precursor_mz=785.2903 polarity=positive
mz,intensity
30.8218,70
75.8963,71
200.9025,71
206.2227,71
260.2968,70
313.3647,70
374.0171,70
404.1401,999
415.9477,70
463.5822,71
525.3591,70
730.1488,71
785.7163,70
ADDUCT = [2M+Na]+
FORMULA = C21H20FN3O3
RDBE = 13
INSTRUMENT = Bruker timsTOF Pro 2
COLLISION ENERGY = 20 eV
CCS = 282.6
